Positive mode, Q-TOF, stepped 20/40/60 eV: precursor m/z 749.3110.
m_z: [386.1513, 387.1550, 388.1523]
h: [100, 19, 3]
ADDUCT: [2M+Na]+
FORMULA: C18H25N3O3S
